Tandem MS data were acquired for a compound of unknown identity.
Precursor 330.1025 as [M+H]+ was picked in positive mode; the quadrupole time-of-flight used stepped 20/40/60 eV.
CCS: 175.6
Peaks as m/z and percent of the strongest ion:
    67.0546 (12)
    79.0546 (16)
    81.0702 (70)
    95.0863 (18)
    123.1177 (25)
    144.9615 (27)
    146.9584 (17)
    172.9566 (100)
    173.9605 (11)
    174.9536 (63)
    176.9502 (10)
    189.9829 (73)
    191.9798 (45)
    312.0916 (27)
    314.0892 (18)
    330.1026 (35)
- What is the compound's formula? C16H21Cl2NO2
- Identified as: 2,4-dichloro-N-(1-cyclohexyl-3-hydroxypropyl)benzamide
- Top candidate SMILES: O=C(NC(CCO)C1CCCCC1)c1ccc(Cl)cc1Cl
